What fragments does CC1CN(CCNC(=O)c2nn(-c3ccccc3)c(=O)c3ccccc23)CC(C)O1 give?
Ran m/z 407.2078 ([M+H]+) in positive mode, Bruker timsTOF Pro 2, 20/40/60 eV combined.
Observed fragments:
abundant [over 30%]: m/z 407.210 [C23H27N4O3+] 292.109 [C17H14N3O2+] 248.083 [C15H10N3O+]
less abundant [5 to 30%]: m/z 221.072 [C14H9N2O+] 249.072 92.051 [C6H6N+] 130.030 [C8H4NO+] 205.077 [C14H9N2+]
low abundance [up to 5%]: m/z 142.123 [C8H16NO+] 165.071
Collision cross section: 207.5
